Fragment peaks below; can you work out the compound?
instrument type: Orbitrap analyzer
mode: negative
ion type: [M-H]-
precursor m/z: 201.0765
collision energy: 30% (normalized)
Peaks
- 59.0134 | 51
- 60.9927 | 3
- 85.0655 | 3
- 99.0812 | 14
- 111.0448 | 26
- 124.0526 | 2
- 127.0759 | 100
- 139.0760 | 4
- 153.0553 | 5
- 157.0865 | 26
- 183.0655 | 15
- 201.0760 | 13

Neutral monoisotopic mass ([M-H]-): 201.0765 + 1.0073 = 202.0838 Da
A 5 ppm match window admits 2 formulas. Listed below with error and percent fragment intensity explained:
C9H14O5 -1.7 ppm, 100%
C5H10F4N4 -1.9 ppm, 0%
Anyone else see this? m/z 127.0759 fits C7H11O2- from C9H14O5 but nothing from C5H10F4N4.
Taking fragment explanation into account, C9H14O5 ranks highest (-1.7 ppm; RDBE 3).
Key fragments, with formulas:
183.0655 C9H11O4-, loss of water (H2O)
157.0865 C8H13O3-, loss of carbon dioxide (CO2)
127.0759 C7H11O2-, loss of C2H2O3
111.0448 C6H7O2-, loss of C3H6O3
59.0134 C2H3O2-, loss of C7H10O3; acetate or sugar cross-ring ion
Observed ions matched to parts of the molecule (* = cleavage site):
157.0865 *C1(C(C)(O)CC)COC(=O)C1
So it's CCC(C)(O)C1(C(=O)O)COC(=O)C1, which fits C9H14O5.
What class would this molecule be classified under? Organoheterocyclic compounds > Lactones > Gamma butyrolactones
